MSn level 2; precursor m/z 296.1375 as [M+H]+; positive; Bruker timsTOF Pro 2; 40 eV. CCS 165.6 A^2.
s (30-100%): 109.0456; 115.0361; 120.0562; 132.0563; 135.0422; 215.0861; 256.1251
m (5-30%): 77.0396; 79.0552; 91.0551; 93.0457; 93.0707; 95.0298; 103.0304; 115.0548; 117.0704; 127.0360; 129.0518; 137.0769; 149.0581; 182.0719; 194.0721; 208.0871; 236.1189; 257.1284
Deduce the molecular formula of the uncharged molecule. C15H16F3N3
Key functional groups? aniline nitrogen, nitrile, pyridine, piperidine, trifluoromethyl
What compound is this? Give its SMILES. C1N(c2cccc(C#N)n2)CCC(C(F)(F)F)C12CCC2
Putative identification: 6-[9-(trifluoromethyl)-6-azaspiro[3.5]nonan-6-yl]pyridine-2-carbonitrile
